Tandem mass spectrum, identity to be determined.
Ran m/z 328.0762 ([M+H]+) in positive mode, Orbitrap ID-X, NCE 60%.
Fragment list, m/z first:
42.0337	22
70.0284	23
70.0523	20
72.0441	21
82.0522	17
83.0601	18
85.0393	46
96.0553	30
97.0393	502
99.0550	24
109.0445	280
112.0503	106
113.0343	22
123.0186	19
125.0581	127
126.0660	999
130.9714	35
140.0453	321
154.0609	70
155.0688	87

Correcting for [M+H]+, the parent compound comes out at 328.0762 - 1.0073 = 327.0689 Da.
Taking C13H14FN3O4S from the 40 candidates at 5 ppm (+0.1 ppm error, RDBE 8).
Can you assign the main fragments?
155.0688 C6H9N3O2+, loss of C7H6FO2S
154.0609 C6H8N3O2+, loss of C7H7FO2S
140.0453 C5H6N3O2+, loss of C8H9FO2S
126.0660 C5H8N3O+, loss of C8H7FO3S
125.0581 C5H7N3O+, loss of C8H8FO3S
112.0503 C4H6N3O+, loss of C9H9FO3S
109.0445 C7H6F+, loss of C6H9N3O4S; fluorobenzyl
97.0393 C4H5N2O+, loss of C9H10FNO3S
Substructure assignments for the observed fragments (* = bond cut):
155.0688 *Nc1cnc(OC)nc1OC
154.0609 *Nc1cnc(OC)nc1OC
109.0445 *Cc1ccccc1F
Conclusion: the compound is COc1ncc(NS(=O)(=O)Cc2ccccc2F)c(OC)n1, formula C13H14FN3O4S.
